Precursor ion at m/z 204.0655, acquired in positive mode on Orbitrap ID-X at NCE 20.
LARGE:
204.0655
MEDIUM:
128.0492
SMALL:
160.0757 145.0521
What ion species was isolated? [M+H]+. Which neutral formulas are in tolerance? C11H9NO3 (-0.1 ppm), C9H11F2NS (+1.0 ppm), C6H10ClN5O (+4.1 ppm), C5H10N5O2P (+5.0 ppm); 5 CHNOPSFCl formulas within 5 ppm. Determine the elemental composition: C11H9NO3. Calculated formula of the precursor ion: C11H10NO3+. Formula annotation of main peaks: 128.0492 C9H6N+. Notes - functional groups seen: carboxylic acid, methoxy, benzene ring, pyridine. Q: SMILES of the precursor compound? COc1cnc2ccccc2c1C(=O)O. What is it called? 3-methoxyquinoline-4-carboxylic acid.
